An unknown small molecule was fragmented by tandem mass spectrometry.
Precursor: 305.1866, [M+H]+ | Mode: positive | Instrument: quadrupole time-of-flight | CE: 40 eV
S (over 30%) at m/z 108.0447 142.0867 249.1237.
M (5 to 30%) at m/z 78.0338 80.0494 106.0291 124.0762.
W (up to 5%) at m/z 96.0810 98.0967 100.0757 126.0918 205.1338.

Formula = C17H24N2O3
Name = rac-tert-butyl (2R,3R)-2-methyl-1-(pyridine-3-carbonyl)piperidine-3-carboxylate
Smiles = CC1C(C(=O)OC(C)(C)C)CCCN1C(=O)c1cccnc1
